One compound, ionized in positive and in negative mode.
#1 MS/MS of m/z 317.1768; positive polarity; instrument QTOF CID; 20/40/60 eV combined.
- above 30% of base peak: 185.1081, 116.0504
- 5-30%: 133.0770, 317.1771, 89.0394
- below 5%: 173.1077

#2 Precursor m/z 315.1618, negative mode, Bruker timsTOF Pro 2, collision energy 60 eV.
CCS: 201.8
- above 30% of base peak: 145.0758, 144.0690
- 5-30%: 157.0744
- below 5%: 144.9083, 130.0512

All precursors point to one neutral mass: 316.1695 from 317.1768 as [M+H]+, 316.1691 from 315.1618 as [M-H]-.
Q: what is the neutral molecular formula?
C20H20N4
Which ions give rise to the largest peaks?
from the [M+H]+ precursor, 185.1081 C12H13N2+; 133.0770 C8H9N2+; 116.0504 C8H6N+; 89.0394 C7H5+
Best-matching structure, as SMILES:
Cc1ccc2[nH]c(C3CCCN3Cc3ccc(C#N)cc3)nc2c1
